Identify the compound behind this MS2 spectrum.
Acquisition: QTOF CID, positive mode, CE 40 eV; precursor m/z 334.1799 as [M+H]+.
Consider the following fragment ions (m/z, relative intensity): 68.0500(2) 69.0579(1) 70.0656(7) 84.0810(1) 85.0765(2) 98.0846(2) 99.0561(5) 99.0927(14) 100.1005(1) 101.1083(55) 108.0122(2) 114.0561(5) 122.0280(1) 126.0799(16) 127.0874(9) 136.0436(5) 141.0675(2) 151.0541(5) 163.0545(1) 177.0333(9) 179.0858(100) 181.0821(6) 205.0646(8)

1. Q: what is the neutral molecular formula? C14H27N3O4S
2. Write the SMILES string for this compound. CC(C)OC1CC(NC(=O)N2CCCN(S(C)(=O)=O)CC2)C1
